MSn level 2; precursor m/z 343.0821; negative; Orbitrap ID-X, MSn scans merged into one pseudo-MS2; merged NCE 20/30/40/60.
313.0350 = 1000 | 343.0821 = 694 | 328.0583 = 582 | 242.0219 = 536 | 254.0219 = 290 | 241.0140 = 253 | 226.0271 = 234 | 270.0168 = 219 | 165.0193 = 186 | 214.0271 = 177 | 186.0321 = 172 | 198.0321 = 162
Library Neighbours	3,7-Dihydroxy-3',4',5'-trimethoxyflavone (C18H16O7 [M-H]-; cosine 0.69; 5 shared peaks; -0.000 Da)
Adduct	[M-H]-
Formula	C18H16O7
Class	Phenylpropanoids and polyketides / Flavonoids
Np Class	Shikimates and Phenylpropanoids; Flavonoids; Flavonols
Groups	phenol; methoxy; benzene ring
Name	Ayanin
Smiles	COc1cc(O)c2c(=O)c(OC)c(-c3ccc(OC)c(O)c3)oc2c1
Reported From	Melicope semecarpifolia, Kaempferia parviflora, Heliotropium chenopodiaceum and others
